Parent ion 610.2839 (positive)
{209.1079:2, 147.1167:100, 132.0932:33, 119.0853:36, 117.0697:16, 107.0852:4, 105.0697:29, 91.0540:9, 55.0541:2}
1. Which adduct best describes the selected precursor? [M+H]+
2. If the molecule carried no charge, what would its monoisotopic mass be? 609.2774
3. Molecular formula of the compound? C35H39N5O3S
4. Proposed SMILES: CCn1c(CCCc2ccc(-c3ccc(NS(=O)(=O)c4ccccc4)cn3)cc2)nn(Cc2ccc(C(C)(C)C)cc2)c1=O
5. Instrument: Orbitrap ID-X
6. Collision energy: 60% (normalized)
